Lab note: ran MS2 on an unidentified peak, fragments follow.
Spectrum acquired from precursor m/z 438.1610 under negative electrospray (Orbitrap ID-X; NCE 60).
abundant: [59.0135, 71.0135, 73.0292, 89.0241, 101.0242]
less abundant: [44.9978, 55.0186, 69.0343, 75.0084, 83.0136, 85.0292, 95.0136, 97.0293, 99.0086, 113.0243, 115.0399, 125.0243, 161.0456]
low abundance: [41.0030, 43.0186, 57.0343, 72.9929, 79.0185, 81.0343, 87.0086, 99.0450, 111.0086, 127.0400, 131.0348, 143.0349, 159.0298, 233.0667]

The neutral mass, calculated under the [M+HCOO]- assumption, is 438.1610 - 44.9982 = 393.1628 Da.
Candidates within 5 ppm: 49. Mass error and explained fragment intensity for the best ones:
C15H22F3N5O4 +1.0 ppm, 100%
C16H27NO10 -1.8 ppm, 100%
C11H24N9O5P -2.6 ppm, 100%
C13H27N7O3S2 +2.8 ppm, 100%
C12H24ClN9O4 -3.0 ppm, 100%
Equal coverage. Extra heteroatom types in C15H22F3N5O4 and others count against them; C16H27NO10 stands (-1.8 ppm, RDBE 4).
Peak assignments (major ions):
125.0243 C6H5O3-, loss of C11H23NO9
113.0243 C5H5O3-, loss of C12H23NO9; hexuronic-acid or hexose ring fragment
101.0242 C4H5O3-, loss of C13H23NO9
99.0086 C4H3O3-, loss of C13H25NO9
89.0241 C3H5O3-, loss of C14H23NO9
85.0292 C4H5O2-, loss of C13H23NO10
73.0292 C3H5O2-, loss of C14H23NO10
71.0135 C3H3O2-, loss of C14H25NO10
59.0135 C2H3O2-, loss of C15H25NO10; acetate or sugar cross-ring ion
What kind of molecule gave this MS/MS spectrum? Carbohydrates and carbohydrate conjugates
The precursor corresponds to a C16H27NO10 species with structure CC(C)C(C#N)OC1OC(COC2OCC(O)(CO)C2O)C(O)C(O)C1O.
